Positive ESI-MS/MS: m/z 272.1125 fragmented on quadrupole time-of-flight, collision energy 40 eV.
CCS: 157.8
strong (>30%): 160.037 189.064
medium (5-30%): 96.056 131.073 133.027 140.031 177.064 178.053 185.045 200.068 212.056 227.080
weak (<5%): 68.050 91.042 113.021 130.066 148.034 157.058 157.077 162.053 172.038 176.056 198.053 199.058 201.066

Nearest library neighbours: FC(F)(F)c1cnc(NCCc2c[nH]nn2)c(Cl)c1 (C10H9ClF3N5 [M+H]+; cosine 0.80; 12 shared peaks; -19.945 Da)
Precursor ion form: [M+H]+
Which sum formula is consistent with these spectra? C11H12F3N5
Main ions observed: 189.064 C8H8F3N2+, 177.064 C7H8F3N2+, 160.037 C7H5F3N+
Write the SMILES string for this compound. c1[nH]nnc1CCNc1ncc(C(F)(F)F)cc1C
